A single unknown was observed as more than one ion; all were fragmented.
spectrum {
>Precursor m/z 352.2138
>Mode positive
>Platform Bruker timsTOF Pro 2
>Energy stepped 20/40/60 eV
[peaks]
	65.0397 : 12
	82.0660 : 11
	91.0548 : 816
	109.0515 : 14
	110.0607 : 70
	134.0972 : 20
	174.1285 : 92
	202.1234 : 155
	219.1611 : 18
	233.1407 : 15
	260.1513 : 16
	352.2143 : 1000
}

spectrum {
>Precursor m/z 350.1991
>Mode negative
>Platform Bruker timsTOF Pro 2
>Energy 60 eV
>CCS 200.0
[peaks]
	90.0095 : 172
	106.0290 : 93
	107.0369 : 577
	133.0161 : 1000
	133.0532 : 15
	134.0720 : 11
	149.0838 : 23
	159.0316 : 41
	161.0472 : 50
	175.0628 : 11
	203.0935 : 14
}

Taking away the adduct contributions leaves 351.2065 from 352.2138 as [M+H]+; 351.2064 from 350.1991 as [M-H]-.
formula: C20H25N5O
fragments: from the [M+H]+ precursor, 202.1234 C13H16NO+, 174.1285 C12H16N+, 110.0607 C6H8NO+, 91.0548 C7H7+
smiles: c1ccccc1CN1CCCC(C(=O)Nc2nn(C(C)C)cc2C#N)C1
